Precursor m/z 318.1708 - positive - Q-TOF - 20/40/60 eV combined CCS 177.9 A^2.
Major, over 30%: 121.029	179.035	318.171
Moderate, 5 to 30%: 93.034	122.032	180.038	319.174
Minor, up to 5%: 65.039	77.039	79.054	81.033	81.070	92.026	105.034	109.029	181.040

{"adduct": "[M+H]+", "candidate_formulas": "C11H23N7O2S (+0.4 ppm), C11H20F5N5 (-1.1 ppm), C18H23NO4 (+2.6 ppm), C12H24N5O3P (+5.8 ppm), C18H24ClN3 (-7.4 ppm); 25 CHNOPSFCl formulas within 10 ppm", "formula": "C18H23NO4", "fragments": "179.035 C9H7O4+; 121.029 C7H5O2+; 93.034 C6H5O+", "rdbe": "8", "groups": "carboxylic acid, amide, benzene ring, piperidine", "smiles": "CC=CCC1CCCN(C(=O)c2ccc(OCC(=O)O)cc2)C1"}
